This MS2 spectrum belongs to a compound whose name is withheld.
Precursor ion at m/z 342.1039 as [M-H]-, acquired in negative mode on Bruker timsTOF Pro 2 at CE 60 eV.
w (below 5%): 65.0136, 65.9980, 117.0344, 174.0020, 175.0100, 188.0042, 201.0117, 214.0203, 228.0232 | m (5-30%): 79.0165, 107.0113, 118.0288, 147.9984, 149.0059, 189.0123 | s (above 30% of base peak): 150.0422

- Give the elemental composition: C16H17N5O2S
- Structure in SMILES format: CC(C)Oc1ccc(-c2csc(NC(=O)c3cnnn3C)n2)cc1
- Molecule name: 1-methyl-N-{4-[4-(propan-2-yloxy)phenyl]-1,3-thiazol-2-yl}-1H-1,2,3-triazole-5-carboxamide
